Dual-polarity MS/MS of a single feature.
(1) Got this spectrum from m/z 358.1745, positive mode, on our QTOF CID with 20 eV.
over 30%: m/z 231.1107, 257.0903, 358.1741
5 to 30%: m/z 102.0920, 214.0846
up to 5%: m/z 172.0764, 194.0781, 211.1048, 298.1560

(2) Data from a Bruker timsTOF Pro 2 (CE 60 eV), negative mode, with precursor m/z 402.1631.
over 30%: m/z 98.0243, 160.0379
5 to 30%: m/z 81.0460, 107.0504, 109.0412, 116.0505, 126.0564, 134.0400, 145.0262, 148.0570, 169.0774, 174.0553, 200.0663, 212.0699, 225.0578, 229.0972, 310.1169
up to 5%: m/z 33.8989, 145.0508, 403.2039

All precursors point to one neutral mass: 357.1672 from 358.1745 as [M+H]+, 357.1649 from 402.1631 as [M+HCOO]-.
Q: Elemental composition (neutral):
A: C17H22F3N3O2
Q: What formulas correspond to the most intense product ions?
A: from the [M+H]+ precursor, 298.1560 C17H20N3O2+, 257.0903 C12H12F3N2O+, 231.1107 C11H14F3N2+, 214.0846 C11H11F3N+, 102.0920 C5H12NO+
Q: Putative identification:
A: 3-[1-(hydroxymethyl)cyclobutyl]-1-{1-[2-(trifluoromethyl)phenyl]pyrrolidin-3-yl}urea
Q: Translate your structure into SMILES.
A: FC(F)(F)c1ccccc1N1CCC(NC(=O)NC2(CO)CCC2)C1
